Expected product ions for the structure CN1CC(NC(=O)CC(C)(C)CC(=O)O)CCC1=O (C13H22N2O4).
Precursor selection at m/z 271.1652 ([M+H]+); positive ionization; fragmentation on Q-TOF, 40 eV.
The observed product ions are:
Peak m/z,Intensity,label
69.0704,7,C5H9+
70.0655,6,C4H8N+
71.0496,4,C4H7O+
73.0654,20,C4H9O+
82.0658,3,C5H8N+
83.0495,25,C5H7O+
84.0812,26,C5H10N+
86.0606,3,C4H8NO+
97.0650,8,C6H9O+
98.0604,27,C5H8NO+
99.0441,7,C5H7O2+
112.0758,100,C6H10NO+
115.0757,13,C6H11O2+
129.1023,21,C6H13N2O+
143.0710,2,C7H11O3+
153.1021,3,C8H13N2O+
180.1022,7,C10H14NO2+
194.1178,4,C11H16NO2+
225.1606,2,C12H21N2O2+
253.1552,2,C13H21N2O3+
Collision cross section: 161.6
